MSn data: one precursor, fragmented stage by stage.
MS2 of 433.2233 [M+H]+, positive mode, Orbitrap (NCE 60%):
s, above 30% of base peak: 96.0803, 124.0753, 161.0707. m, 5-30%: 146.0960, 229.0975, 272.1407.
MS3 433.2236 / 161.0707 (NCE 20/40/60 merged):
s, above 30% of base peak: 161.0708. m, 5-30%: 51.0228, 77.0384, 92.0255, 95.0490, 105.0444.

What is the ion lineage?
C25H29N4O3+, minus C16H20N2O2 gives C9H9N2O+
Formula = C25H28N4O3
Smiles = COc1ccc(-c2noc(C3CCN(CC(=O)Nc4ccc5c(c4)CCC5)CC3)n2)cc1
